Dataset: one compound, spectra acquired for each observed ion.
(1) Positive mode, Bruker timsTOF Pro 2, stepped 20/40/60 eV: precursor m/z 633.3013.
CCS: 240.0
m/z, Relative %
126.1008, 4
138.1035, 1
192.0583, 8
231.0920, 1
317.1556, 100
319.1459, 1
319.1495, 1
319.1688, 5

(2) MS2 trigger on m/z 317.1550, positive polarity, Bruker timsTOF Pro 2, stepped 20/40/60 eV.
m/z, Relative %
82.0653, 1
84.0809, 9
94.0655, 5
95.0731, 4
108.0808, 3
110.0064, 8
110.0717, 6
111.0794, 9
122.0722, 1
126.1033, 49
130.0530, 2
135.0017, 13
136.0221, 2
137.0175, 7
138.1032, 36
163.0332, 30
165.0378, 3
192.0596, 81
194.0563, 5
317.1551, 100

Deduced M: 316.1470 from 633.3013 as [2M+H]+; 316.1477 from 317.1550 as [M+H]+.
Formula: C15H20N6S
Fragments: from the [M+H]+ precursor, 192.0596 C9H10N3S+; 163.0332 C8H7N2S+; 138.1032 C7H12N3+; 135.0017 C6H3N2S+; 126.1033 C6H12N3+
Smiles: CCc1nc(NCc2nnc(C(C)C)n2C)c2ccsc2n1
